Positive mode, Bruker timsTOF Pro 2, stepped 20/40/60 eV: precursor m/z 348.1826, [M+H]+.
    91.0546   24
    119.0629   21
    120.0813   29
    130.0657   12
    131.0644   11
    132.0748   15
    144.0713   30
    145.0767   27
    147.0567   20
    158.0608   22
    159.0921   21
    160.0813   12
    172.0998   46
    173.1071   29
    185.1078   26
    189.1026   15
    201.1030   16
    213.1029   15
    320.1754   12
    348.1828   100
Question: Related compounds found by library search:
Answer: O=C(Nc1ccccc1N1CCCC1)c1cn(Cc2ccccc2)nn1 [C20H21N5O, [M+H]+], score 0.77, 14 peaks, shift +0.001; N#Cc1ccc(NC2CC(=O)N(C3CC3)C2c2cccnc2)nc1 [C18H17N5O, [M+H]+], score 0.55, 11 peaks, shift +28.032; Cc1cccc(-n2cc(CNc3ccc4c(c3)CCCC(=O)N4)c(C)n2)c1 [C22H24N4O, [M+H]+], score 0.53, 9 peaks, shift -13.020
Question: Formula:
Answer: C20H21N5O
Question: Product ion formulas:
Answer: 173.1071 C11H13N2+, 172.0998 C11H12N2+, 145.0767 C9H9N2+, 120.0813 C8H10N+, 91.0546 C7H7+
Question: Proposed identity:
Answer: 1-(3-methylphenyl)-N-[2-(pyrrolidin-1-yl)phenyl]-1H-1,2,3-triazole-4-carboxamide
Question: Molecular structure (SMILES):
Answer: Cc1cccc(-n2cc(C(=O)Nc3ccccc3N3CCCC3)nn2)c1
